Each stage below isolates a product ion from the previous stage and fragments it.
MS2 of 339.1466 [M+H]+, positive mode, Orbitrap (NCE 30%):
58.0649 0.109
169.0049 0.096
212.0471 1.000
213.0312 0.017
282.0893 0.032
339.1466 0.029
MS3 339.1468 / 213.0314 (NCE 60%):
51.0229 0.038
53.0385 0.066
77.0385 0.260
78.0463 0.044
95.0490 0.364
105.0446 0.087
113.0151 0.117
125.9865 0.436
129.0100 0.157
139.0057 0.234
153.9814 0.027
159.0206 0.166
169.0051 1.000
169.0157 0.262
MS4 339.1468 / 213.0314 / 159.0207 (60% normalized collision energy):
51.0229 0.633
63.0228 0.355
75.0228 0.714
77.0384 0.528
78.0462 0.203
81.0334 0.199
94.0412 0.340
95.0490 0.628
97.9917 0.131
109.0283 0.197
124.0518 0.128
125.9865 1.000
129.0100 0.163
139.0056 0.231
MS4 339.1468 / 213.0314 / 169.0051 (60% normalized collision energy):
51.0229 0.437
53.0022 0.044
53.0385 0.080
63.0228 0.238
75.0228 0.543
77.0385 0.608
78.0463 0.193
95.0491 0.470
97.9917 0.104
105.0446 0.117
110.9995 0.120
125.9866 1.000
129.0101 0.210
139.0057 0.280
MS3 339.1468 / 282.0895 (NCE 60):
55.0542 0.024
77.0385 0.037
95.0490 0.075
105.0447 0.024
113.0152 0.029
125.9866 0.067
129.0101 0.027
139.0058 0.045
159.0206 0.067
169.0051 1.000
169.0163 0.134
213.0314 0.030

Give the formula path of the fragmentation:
C17H24ClN2O3+, minus C7H14N2 gives C10H10ClO3+, minus C3H2O gives C7H8ClO2+
C17H24ClN2O3+, minus C7H14N2 gives C10H10ClO3+, minus C2H4O gives C8H6ClO2+
C17H24ClN2O3+, minus C3H7N gives C14H17ClNO3+
Formula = C17H23ClN2O3
Smiles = CCN1CCC2(CC1)OCCN2C(=O)c1ccc(OC)c(Cl)c1
